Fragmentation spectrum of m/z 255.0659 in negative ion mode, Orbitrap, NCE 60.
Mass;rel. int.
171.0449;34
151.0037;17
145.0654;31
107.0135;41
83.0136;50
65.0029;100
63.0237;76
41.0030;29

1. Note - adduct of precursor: [M-H]-
2. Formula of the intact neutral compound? C15H12O4
3. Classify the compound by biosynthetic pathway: Shikimates and Phenylpropanoids / Flavonoids / Flavanones
4. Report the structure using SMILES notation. O=C1CC(c2ccccc2)Oc2cc(O)cc(O)c21
